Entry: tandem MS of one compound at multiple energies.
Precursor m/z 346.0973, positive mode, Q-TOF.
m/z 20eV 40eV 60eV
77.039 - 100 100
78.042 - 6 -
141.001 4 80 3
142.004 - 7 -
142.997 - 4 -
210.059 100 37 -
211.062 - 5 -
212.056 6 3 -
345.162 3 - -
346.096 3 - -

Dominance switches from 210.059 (C10H12NO2S+) to 77.039 (C6H5+) across the collision energy range.
- Precursor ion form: [M+H]+
- Identify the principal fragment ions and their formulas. 210.059 C10H12NO2S+, 141.001 C6H5O2S+, 77.039 C6H5+
- Provide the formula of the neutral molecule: C15H15N5O3S
- Canonical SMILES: O=S(=O)(c1ccccc1)N1CCCC1c1nc(-c2cc[nH]n2)no1
